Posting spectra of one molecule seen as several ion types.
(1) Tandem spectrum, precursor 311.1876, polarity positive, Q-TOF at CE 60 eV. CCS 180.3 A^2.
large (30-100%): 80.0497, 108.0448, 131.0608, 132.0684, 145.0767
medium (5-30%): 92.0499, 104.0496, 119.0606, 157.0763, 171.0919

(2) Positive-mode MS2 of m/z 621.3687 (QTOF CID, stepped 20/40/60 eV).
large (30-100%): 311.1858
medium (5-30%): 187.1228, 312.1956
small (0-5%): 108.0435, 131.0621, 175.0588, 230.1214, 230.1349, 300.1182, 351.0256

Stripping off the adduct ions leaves 310.1803 from 311.1876 as [M+H]+; 310.1807 from 621.3687 as [2M+H]+.
What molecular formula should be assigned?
C18H22N4O
Interpreted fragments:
from the [2M+H]+ precursor, 311.1858 C18H23N4O+; 187.1228 C12H15N2+
Structure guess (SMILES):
N(C(=O)c1cccn1C)C(CC(C)C)c1nc2ccccc2[nH]1
